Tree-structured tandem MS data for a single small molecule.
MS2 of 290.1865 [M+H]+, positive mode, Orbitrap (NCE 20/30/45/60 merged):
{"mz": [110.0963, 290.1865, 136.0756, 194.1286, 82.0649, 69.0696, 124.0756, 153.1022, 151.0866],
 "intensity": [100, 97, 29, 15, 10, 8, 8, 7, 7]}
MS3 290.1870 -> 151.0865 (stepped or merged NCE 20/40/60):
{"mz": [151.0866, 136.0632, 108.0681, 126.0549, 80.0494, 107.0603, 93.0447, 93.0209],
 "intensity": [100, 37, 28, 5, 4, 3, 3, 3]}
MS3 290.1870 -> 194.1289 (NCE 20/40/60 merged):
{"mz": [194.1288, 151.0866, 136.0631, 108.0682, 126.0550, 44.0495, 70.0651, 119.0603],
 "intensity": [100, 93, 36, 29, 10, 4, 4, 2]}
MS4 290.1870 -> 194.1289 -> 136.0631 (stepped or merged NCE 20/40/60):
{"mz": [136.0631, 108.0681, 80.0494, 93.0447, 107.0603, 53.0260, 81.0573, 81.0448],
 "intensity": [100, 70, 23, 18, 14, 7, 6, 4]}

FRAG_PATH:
C16H24N3O2+ -(C8H13NO)-> C8H11N2O+
C16H24N3O2+ -(C6H8O)-> C10H16N3O+ -(C3H8N)-> C7H8N2O+
formula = C16H23N3O2
smiles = COc1cc(CCNC(=O)C23CCCC2NCC3)ccn1
